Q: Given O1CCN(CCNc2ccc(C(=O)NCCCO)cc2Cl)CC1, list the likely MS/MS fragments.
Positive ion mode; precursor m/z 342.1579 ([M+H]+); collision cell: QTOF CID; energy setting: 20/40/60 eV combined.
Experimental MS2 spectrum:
m/z	Intensität (%)	Zuordnung
267.0902	100	C13H16ClN2O2+
84.0815	56	C5H10N+
114.0924	37	C6H12NO+
271.1183	3
295.0525	3
Ion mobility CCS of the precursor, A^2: 261.4
